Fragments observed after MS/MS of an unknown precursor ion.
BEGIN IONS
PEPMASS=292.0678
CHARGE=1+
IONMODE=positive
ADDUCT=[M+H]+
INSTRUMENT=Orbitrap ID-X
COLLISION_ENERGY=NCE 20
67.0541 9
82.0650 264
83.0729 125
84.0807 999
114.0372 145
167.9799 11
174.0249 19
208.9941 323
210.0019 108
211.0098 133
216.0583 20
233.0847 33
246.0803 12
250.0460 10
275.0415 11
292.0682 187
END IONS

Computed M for [M+H]+: 292.0678 - 1.0073 = 291.0605
Of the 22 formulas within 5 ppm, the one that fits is C14H14ClN3S (+2.8 ppm, RDBE 9).
Subformula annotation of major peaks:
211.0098 C9H8ClN2S+, loss of C5H7N
210.0019 C9H7ClN2S+, loss of C5H8N
208.9941 C9H6ClN2S+, loss of C5H9N
84.0807 C5H10N+, loss of C9H5ClN2S
83.0729 C5H9N+, loss of C9H6ClN2S
82.0650 C5H8N+, loss of C9H7ClN2S
Substructures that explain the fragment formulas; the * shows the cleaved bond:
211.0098 *Nc1nc(-c2ccc(Cl)cc2)cs1
210.0019 *Nc1nc(-c2ccc(Cl)cc2)cs1
208.9941 *Nc1nc(-c2ccc(Cl)cc2)cs1
84.0807 *N=C1CCCC1
Hit: CPTH2, C14H14ClN3S, Clc1ccc(-c2csc(NN=C3CCCC3)n2)cc1
Superclass/class: Organoheterocyclic compounds > Azoles > Thiazoles
